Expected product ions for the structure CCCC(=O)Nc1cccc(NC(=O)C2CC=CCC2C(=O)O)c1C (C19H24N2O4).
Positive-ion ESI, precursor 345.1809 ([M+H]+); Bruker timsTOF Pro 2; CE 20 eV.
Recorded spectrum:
W (below 5%): 124.0743 [C7H10NO+],153.0576,229.1332 [C14H17N2O+]
M (5-30%): 123.0923 [C7H11N2+],219.1133 [C12H15N2O2+],299.1756 [C18H23N2O2+]
S (above 30% of base peak): 193.1343 [C11H17N2O+],327.1711 [C19H23N2O3+]
CCS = 187.5
